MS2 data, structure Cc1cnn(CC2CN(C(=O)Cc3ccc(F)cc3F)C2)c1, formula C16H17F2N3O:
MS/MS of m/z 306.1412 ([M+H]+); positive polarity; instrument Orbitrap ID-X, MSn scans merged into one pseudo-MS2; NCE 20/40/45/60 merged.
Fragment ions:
peakList = [(57.0134,3),(70.0649,10,"C4H8N+"),(83.0602,3,"C4H7N2+"),(95.0602,15,"C5H7N2+"),(101.0196,4),(107.0290,3,"C7H4F+"),(121.0758,2,"C7H9N2+"),(123.0915,5,"C7H11N2+"),(127.0352,31,"C7H5F2+"),(135.0915,18,"C8H11N2+"),(153.1020,35),(224.0881,28,"C12H12F2NO+"),(306.1412,100,"C16H18F2N3O+")]
